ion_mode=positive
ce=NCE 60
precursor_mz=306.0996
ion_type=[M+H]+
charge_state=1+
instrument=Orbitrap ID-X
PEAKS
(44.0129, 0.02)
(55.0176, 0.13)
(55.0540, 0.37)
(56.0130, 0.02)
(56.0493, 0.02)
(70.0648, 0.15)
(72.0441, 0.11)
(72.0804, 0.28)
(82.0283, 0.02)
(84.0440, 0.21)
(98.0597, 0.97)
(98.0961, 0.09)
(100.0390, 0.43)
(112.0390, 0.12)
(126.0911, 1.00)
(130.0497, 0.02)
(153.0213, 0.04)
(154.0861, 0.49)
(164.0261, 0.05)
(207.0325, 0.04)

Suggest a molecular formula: C15H16ClN3O2. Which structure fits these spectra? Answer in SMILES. N1(C(=O)CCc2nc(-c3ccc(Cl)cc3)no2)CCCC1.
